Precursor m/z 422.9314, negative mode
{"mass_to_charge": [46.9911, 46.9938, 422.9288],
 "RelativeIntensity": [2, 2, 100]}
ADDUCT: [M-H]-
FORMULA: C17H11BrCl2N2O2
INSTRUMENT: Orbitrap ID-X
COLLISION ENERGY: NCE 20
